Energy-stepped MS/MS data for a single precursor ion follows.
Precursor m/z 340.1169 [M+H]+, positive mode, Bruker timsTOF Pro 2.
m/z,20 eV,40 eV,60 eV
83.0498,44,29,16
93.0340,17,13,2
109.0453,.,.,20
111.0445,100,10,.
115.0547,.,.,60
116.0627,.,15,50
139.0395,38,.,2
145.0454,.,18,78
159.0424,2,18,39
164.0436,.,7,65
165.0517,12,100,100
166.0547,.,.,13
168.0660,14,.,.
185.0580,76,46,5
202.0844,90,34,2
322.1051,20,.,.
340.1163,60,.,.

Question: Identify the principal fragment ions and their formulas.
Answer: 322.1051 C17H15F3NO2+; 202.0844 C10H11F3N+; 185.0580 C10H8F3+; 168.0660 C8H10NO3+; 164.0436 C10H6F2+; 159.0424 C8H6F3+; 145.0454 C10H6F+; 139.0395 C7H7O3+
Question: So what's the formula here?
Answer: C17H16F3NO3
Question: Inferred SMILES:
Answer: O=C(O)C12CC(C(=O)NC3CC3c3ccc(C(F)(F)F)cc3)(C1)C2
